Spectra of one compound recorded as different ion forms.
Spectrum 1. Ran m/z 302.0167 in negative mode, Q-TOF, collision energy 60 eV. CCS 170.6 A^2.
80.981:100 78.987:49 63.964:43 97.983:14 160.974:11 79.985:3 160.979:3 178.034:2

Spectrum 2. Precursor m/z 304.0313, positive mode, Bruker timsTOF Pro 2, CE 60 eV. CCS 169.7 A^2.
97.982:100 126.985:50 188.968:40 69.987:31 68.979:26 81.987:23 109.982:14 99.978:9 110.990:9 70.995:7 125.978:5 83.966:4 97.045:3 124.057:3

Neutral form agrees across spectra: 303.0240 from 302.0167 as [M-H]-; 303.0240 from 304.0313 as [M+H]+.
Question: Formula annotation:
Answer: C11H13NO5S2
Question: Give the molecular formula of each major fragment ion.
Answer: from the [M+H]+ precursor, 188.968 C6H5O3S2+; 110.990 C5H3OS+; 109.982 C5H2OS+; 81.987 C4H2S+
Question: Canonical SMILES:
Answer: O=C(O)C1(CNC(=O)c2ccc(S(C)(=O)=O)s2)CC1
